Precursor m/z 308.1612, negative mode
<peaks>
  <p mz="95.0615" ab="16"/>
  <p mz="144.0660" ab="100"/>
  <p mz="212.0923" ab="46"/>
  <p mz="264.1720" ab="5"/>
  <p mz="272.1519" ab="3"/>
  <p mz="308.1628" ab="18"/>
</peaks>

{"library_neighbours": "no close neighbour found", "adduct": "[M-H]-", "neutral_mass": "309.1689", "formula": "C15H23N3O4", "fragments": "212.0923 C10H14NO4-, 144.0660 C6H10NO3-, 95.0615 C5H7N2-", "groups": "carboxylic acid, amide, morpholine, pyrazole", "smiles": "c1(C)cc(C)n(C(C)CC(=O)N2CCOCC2CC(=O)O)n1", "instrument": "Bruker timsTOF Pro 2", "collision_energy": "20 eV", "ccs": "177.2"}
